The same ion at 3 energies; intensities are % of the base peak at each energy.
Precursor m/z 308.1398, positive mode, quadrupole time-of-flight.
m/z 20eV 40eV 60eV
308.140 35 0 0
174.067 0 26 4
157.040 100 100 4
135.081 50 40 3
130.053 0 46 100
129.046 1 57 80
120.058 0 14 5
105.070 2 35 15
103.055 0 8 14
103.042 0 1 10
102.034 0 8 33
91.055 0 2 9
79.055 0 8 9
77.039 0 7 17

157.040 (C9H5N2O+) rules the low-energy spectrum, and 130.053 (C8H6N2+) rules the high-energy one.
ADDUCT	[M+H]+
FRAGMENTS	174.067 C9H8N3O+; 157.040 C9H5N2O+; 135.081 C9H11O+; 130.053 C8H6N2+; 129.046 C8H5N2+; 105.070 C8H9+; 103.055 C8H7+; 77.039 C6H5+
FORMULA	C18H17N3O2
SMILES	c1cc(CCNC(=O)c2ccc3nccnc3c2)ccc1OC
